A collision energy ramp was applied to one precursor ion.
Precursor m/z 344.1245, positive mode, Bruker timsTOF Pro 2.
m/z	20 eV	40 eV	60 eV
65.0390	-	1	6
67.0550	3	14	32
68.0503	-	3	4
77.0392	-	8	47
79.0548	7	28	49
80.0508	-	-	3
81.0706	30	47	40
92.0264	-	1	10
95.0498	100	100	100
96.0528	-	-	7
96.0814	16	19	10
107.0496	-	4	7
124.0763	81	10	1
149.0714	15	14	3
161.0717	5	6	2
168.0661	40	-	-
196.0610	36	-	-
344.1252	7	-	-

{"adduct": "[M+H]+", "formula": "C17H17N3O5", "smiles": "COc1cccc(-c2noc(CN3C(=O)OC4(CCCC4)C3=O)n2)c1"}
